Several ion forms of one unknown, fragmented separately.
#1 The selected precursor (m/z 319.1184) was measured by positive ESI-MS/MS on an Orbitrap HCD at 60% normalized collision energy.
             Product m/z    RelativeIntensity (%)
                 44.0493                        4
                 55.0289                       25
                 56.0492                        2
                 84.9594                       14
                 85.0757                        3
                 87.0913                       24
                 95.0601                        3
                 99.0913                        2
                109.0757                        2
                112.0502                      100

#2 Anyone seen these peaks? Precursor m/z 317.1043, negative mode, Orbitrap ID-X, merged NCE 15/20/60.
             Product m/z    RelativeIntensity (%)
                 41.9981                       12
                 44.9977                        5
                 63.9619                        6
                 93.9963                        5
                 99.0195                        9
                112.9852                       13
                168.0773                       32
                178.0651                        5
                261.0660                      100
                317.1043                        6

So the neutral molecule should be 318.1111 from 319.1184 as [M+H]+, 318.1116 from 317.1043 as [M-H]-.
formula	C10H18N6O4S
fragments	from the [M+H]+ precursor, 112.0502 C4H6N3O+; 95.0601 C5H7N2+; 87.0913 C4H11N2+; 44.0493 C2H6N+
smiles	CNS(=O)(=O)N1CCN(C(=O)Cn2ncn(C)c2=O)CC1
